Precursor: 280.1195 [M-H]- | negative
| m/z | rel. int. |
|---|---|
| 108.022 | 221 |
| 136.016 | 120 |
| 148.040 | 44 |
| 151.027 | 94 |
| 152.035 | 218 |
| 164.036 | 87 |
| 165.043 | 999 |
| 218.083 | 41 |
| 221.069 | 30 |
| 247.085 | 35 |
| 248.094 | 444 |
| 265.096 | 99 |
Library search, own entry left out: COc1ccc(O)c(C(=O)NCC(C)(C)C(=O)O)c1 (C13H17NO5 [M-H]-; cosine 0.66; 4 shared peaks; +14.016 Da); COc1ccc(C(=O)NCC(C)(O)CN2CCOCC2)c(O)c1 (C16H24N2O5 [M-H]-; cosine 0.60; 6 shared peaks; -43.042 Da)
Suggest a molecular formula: C14H19NO5
Which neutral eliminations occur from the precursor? CH4O (methanol) to 248.094
What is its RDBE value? 6
Report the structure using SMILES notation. COc1cccc(C(=O)NCC2(O)CCOC2C)c1O
Which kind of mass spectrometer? Bruker timsTOF Pro 2
Collision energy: 40 eV
CCS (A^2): 165.7
